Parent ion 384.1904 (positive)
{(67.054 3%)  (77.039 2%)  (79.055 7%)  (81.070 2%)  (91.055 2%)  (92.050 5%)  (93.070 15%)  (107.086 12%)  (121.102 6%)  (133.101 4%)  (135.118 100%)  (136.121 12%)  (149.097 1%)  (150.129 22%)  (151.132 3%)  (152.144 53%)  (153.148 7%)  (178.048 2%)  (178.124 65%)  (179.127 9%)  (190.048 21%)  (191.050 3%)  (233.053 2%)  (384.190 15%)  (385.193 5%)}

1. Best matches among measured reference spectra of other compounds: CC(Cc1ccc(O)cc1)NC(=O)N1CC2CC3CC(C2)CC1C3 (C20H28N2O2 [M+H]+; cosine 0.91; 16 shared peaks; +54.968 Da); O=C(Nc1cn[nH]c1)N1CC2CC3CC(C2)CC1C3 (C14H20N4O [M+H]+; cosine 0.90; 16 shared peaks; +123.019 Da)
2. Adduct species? [M+H]+
3. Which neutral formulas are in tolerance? C9H25F4N9OS (-2.0 ppm), C19H24F3N3O2 (+2.8 ppm), C14H22F5N7 (-6.7 ppm), C16H25N5O6 (+6.9 ppm), C17H32F2NO2PS (-7.4 ppm); 68 CHNOPSFCl formulas within 10 ppm
4. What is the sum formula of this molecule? C19H24F3N3O2
5. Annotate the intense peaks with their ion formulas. 190.048 C8H7F3NO+, 152.144 C10H18N+, 133.101 C10H13+, 79.055 C6H7+
6. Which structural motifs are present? urea, pyridine, trifluoromethyl
7. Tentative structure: O=C(NCc1cccnc1OCC(F)(F)F)N1CC2CC3CC(C2)CC1C3
8. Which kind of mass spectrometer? Bruker timsTOF Pro 2
9. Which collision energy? 40 eV
10. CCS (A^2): 186.4
